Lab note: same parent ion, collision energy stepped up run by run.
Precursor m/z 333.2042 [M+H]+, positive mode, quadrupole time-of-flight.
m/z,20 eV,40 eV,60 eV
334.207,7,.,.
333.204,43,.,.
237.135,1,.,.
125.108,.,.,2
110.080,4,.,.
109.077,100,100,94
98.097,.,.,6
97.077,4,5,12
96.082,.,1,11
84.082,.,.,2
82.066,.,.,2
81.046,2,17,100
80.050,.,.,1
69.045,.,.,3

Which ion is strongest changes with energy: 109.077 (C6H9N2+) at the low end, 81.046 (C4H5N2+) at the high end.
Question: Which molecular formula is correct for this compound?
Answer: C16H24N6O2
Question: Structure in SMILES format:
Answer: CCn1cncc1CNC1CCCCN(Cc2nc(C)no2)C1=O
